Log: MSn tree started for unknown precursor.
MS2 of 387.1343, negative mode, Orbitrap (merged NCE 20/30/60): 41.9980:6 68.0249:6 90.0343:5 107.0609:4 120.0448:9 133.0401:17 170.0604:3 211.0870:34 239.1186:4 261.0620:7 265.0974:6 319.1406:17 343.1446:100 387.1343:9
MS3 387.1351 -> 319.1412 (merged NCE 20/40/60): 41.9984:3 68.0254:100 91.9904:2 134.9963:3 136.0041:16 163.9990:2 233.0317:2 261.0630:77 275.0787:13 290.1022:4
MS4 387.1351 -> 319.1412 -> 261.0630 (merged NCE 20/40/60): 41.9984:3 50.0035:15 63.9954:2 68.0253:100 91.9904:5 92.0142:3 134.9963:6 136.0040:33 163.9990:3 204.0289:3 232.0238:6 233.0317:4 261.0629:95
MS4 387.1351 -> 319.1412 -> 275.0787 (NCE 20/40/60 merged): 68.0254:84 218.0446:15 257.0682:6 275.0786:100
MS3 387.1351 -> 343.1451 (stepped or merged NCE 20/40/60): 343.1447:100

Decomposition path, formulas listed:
C23H19N2O4- -(CO2)-> C22H19N2O2-
PRECURSOR_TYPE: [M-H]-. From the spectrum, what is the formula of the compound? C23H20N2O4. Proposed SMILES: N(C(=O)c1ccccc1C(=O)O)c1cccc(NC(=O)CCc2ccccc2)c1.
